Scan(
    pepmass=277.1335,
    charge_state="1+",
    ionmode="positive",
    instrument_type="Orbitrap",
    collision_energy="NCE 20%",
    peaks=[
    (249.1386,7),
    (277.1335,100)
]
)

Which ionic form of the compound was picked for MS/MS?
[M+H]+
Suggest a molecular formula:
C18H16N2O
Peak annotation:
249.1386 C17H17N2+
Chemotaxonomic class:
Pyridines and derivatives
Structural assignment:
O=C1C(=Cc2ccncc2)CCCC1=Cc1ccncc1
Can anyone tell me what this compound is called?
SC66
